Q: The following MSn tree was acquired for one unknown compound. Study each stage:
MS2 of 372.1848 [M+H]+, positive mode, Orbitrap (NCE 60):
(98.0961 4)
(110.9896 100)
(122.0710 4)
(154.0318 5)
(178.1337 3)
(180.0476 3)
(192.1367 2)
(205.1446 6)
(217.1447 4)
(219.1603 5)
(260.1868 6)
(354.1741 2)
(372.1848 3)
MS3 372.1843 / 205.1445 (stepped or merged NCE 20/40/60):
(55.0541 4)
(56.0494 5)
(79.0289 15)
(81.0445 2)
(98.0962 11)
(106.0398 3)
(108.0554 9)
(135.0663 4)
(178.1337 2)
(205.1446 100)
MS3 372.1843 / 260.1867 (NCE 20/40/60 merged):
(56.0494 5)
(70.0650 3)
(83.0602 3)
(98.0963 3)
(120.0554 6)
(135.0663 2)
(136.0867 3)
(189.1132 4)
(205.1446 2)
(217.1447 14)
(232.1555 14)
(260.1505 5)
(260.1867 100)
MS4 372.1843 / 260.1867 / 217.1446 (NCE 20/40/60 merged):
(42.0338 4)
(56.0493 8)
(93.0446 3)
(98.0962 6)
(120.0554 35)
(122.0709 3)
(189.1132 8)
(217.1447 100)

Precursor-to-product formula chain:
C19H26N5OS+, minus C8H9NOS gives C11H17N4+
C19H26N5OS+, minus C5H4OS gives C14H22N5+, minus C2H5N gives C12H17N4+
1. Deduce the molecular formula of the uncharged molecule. C19H25N5OS
2. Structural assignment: CC1CCN(c2ccc(N3CCN(C(=O)c4cccs4)CC3)nn2)CC1
